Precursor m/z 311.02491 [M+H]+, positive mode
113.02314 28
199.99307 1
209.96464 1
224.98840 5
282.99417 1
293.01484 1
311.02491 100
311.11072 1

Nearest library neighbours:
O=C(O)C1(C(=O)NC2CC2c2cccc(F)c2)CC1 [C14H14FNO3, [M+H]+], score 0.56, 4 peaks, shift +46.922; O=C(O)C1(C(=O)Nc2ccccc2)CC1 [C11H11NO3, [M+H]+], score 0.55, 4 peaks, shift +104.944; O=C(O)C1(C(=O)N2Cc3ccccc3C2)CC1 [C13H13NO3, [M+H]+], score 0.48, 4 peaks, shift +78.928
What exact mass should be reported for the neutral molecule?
310.0179
Molecular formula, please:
C13H11ClN2O3S
Determine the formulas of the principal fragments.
224.98840 C9H6ClN2OS+, 113.02314 C5H5O3+
Anyone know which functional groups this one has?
amide; benzene ring; thiazole; aryl chloride
Output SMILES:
Cc1ccc(Cl)c2sc(NC(=O)C3=COCCO3)nc12
Instrument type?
Orbitrap ID-X
Collision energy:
20% (normalized)
